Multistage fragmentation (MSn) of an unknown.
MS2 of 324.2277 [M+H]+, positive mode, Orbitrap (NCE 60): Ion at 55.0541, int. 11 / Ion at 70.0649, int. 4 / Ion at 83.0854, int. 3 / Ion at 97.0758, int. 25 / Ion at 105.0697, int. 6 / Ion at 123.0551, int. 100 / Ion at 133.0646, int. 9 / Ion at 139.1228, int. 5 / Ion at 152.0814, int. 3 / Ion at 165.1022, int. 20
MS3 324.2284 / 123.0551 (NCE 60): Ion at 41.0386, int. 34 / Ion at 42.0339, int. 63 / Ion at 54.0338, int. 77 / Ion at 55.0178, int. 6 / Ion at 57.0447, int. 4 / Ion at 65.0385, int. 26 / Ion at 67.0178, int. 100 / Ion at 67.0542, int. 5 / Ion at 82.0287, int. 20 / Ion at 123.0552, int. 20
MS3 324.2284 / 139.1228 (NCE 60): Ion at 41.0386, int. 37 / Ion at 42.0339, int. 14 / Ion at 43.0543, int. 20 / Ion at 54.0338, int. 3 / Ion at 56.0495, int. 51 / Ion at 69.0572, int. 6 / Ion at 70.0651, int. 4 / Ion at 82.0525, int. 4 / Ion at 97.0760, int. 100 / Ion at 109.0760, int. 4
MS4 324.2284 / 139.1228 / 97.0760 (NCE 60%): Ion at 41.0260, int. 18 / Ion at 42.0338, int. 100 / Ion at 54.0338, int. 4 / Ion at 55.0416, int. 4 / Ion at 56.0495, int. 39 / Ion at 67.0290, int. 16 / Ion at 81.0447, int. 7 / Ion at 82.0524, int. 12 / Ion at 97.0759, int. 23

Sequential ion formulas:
C17H30N3O3+, minus C11H23NO2 gives C6H7N2O+
C17H30N3O3+, minus C9H15NO3 gives C8H15N2+, minus C3H6 gives C5H9N2+
{"formula": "C17H29N3O3", "smiles": "CCCn1nc(C)c(C(=O)NCC(CC)(CC)C(=O)OC)c1C"}
